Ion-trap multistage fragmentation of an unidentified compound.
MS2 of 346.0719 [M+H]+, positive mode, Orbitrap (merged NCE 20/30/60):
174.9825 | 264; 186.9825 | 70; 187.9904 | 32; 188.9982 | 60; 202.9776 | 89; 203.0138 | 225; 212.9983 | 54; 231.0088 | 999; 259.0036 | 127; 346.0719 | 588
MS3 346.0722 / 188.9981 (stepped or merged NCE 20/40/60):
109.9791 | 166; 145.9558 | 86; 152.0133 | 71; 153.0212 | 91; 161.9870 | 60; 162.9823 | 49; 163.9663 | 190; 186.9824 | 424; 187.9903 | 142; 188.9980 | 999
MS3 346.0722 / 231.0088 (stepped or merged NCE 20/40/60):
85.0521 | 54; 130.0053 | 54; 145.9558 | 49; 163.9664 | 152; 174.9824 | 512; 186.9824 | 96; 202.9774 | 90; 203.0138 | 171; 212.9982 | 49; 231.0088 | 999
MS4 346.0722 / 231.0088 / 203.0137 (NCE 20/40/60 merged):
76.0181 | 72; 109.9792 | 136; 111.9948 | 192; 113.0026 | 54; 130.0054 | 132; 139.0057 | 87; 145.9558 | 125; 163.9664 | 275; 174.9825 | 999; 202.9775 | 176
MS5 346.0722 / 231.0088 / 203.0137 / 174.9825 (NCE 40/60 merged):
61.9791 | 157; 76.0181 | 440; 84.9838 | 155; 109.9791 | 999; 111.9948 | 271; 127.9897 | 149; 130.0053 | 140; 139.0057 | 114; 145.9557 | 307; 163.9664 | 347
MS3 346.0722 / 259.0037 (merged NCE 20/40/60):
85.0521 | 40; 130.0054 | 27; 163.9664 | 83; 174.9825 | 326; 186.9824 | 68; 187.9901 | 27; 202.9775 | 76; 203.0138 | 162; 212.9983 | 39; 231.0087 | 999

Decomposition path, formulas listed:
C14H18Cl2N3O3+, minus C7H11NO3 gives C7H7Cl2N2+
C14H18Cl2N3O3+, minus C5H9NO2 gives C9H9Cl2N2O+, minus CO gives C8H9Cl2N2+, minus C2H4 gives C6H5Cl2N2+
C14H18Cl2N3O3+, minus C4H9NO gives C10H9Cl2N2O2+
- Best-fit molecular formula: C14H17Cl2N3O3
- Propose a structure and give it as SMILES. O=C(C1CN(c2ncc(Cl)cc2Cl)CCO1)N1CCOCC1
